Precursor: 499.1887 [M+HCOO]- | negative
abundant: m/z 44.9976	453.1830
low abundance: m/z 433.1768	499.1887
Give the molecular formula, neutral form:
C24H32ClFO5
What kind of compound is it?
Steroids and steroid derivatives / Pregnane steroids
Which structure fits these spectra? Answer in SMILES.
CC1(C)OC2CC3C4CCC5=CC(=O)CCC5(C)C4(F)C(O)CC3(C)C2(C(=O)CCl)O1
Name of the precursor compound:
halcinonide
Instrument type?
Orbitrap ID-X
Which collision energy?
NCE 20
